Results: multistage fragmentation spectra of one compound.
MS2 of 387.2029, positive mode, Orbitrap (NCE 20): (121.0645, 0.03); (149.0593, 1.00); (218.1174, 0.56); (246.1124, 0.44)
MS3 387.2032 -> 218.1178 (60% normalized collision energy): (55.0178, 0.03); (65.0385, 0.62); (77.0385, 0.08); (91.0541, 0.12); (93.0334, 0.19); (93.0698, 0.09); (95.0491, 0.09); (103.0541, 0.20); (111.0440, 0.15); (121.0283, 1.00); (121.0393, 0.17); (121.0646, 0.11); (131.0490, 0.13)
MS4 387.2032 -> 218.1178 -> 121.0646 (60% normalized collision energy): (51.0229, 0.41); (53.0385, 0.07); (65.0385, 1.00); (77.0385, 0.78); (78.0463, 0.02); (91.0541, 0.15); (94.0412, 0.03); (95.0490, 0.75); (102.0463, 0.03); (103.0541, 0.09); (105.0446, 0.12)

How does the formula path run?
C20H27N4O4+ -(C7H11N3O2)-> C13H16NO2+ -(C5H7NO)-> C8H9O+
1. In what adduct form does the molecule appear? [M+H]+
2. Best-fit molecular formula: C20H26N4O4
3. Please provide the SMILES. c1(NC(=O)C2CCCN2C(=O)c2ccccc2OCC)cnn(CCOC)c1
